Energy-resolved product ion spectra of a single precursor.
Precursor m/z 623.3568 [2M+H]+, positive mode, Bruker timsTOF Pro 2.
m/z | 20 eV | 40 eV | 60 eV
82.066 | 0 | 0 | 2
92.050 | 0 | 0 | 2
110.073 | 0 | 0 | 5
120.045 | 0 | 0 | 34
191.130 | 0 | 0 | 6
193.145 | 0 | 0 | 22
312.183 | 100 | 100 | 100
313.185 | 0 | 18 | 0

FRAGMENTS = 312.183 C17H22N5O+; 193.145 C10H17N4+; 120.045 C7H6NO+
FORMULA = C17H21N5O
SMILES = Cc1ccncc1C(=O)N1CCC(c2nnc3n2CCC3)CC1
NAME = 4-methyl-3-(4-{5H,6H,7H-pyrrolo[2,1-c][1,2,4]triazol-3-yl}piperidine-1-carbonyl)pyridine
